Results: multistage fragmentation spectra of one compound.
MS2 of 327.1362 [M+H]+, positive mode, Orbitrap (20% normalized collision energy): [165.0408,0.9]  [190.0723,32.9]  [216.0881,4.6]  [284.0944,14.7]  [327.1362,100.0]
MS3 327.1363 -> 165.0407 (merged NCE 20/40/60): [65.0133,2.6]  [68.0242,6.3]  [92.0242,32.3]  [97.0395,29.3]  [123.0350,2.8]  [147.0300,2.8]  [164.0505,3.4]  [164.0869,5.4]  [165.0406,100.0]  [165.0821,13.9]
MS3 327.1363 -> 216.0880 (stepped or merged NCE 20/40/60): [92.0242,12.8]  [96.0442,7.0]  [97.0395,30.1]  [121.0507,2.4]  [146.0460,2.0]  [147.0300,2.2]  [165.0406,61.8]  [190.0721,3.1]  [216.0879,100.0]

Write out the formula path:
C16H16FN6O+ -(C6H6FN)-> C10H10N5O+
Formula: C16H15FN6O
Smiles: c1(C(=O)N2CCN(c3ccc(F)cc3)CC2)nc2ncccn2n1
